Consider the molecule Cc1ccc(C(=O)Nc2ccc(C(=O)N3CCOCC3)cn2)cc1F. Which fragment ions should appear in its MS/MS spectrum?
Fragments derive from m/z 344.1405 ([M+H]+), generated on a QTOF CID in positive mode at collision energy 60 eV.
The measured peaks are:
Big peaks: [109.045 [C7H6F+], 137.041 [C8H6FO+]]
Mid-size peaks: [83.030, 114.056 [C5H8NO2+]]
Small peaks: [70.030 [C3H4NO+], 89.039]
